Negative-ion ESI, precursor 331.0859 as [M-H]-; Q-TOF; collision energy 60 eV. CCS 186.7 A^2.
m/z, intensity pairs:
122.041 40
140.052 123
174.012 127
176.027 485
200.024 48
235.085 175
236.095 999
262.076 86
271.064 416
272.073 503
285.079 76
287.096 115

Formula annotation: C17H17ClN2O3. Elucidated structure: Cc1cc(Cl)ccc1C=Cc1nc(C)c(CCC(=O)O)c(=O)[nH]1.
